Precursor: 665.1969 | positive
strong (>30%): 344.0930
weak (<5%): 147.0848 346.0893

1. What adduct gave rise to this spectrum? [2M+Na]+
2. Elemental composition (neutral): C16H19NO4S
3. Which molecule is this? {1-[(4-methoxynaphthalen-1-yl)sulfonyl]pyrrolidin-3-yl}methanol
4. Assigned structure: COc1ccc(S(=O)(=O)N2CCC(CO)C2)c2ccccc12
5. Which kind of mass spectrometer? Bruker timsTOF Pro 2
6. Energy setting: 60 eV
7. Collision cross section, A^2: 258.3
